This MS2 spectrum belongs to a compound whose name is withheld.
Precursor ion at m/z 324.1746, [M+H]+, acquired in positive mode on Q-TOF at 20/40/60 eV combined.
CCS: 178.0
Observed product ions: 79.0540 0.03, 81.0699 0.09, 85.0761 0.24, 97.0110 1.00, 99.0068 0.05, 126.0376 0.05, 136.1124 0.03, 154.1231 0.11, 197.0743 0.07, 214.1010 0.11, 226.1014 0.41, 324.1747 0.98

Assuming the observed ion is [M+H]+, M is 324.1746 - 1.0073 = 323.1673 Da.
For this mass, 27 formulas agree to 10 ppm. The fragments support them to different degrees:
C13H26FN3O3S -1.8 ppm, 78%
C16H25N3O2S +1.8 ppm, 100%
C11H26ClN7S +4.4 ppm, 90%
C9H22FN9OS +6.6 ppm, 98%
C14H24F3N3S +9.3 ppm, 90%
Fragment-based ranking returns C16H25N3O2S; error = +1.8 ppm, RDBE = 6.
Reading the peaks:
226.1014 C10H16N3OS+, loss of C6H10O
214.1010 C9H16N3OS+, loss of C7H10O
197.0743 C9H13N2OS+, loss of C7H13NO
154.1231 C9H16NO+, loss of C7H10N2OS
97.0110 C5H5S+, loss of C11H21N3O2
85.0761 C4H9N2+, loss of C12H17NO2S
81.0699 C6H9+, loss of C10H17N3O2S
Fragments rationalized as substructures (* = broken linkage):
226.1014 *CNCCN(*)CC(=O)NCc1cccs1
214.1010 *NCCN(*)CC(=O)NCc1cccs1
197.0743 *CCN(*)CC(=O)NCc1cccs1
154.1231 *CCNCCC1(*)CCOCC1
ID: O=C(CN1CCNCCC12CCOCC2)NCc1cccs1  FORMULA: C16H25N3O2S
